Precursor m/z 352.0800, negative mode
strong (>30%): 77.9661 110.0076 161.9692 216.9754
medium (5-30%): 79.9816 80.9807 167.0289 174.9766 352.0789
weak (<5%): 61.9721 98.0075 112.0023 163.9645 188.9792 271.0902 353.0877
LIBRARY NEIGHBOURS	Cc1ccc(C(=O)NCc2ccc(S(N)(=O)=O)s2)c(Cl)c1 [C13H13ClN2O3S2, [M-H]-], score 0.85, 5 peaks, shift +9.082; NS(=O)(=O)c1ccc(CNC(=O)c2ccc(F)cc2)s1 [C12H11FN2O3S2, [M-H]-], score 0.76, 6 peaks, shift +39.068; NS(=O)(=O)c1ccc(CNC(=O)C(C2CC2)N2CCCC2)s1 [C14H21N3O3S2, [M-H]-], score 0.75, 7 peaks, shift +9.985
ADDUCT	[M-H]-
FORMULA	C15H19N3O3S2
PRECURSOR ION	C15H18N3O3S2-
SMILES	Cc1ccc(CN(C)C(=O)NCc2ccc(S(N)(=O)=O)s2)cc1
NAME	1-methyl-1-[(4-methylphenyl)methyl]-3-[(5-sulfamoylthiophen-2-yl)methyl]urea
INSTRUMENT	Bruker timsTOF Pro 2
COLLISION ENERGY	40 eV
CCS	177.9
